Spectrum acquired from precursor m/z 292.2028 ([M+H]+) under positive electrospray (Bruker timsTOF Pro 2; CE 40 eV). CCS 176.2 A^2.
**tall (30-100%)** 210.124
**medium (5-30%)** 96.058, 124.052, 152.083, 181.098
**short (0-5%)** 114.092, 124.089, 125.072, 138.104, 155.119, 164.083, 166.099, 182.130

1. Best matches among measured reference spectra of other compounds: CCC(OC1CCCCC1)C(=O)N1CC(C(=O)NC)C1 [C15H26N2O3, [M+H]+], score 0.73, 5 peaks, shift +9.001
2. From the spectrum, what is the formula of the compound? C16H25N3O2
3. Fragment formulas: 210.124 C10H16N3O2+; 152.083 C7H10N3O+; 124.089 C6H10N3+; 124.052 C5H6N3O+; 96.058 C4H6N3+
4. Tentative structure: CC1CN(c2cncc(OCC3CCCC3)n2)CCCO1
